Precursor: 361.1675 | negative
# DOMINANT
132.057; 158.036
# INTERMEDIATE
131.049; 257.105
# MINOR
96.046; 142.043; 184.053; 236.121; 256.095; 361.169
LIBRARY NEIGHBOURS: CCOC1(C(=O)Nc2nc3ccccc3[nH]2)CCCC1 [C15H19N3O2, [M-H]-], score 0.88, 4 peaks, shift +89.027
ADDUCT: [M-H]-
NEUTRAL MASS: 362.1743
FORMULA: C21H22N4O2
FRAGMENTS: 257.105 C13H13N4O2-, 158.036 C8H4N3O-, 132.057 C7H6N3-
SMILES: CC(c1ccccc1)n1c(NC(=O)C2CCCC(=O)N2)nc2ccccc21
NAME: (2R)-6-oxo-N-[1-(1-phenylethyl)-1H-1,3-benzodiazol-2-yl]piperidine-2-carboxamide
INSTRUMENT: Bruker timsTOF Pro 2
COLLISION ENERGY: 40 eV
CCS: 193.0
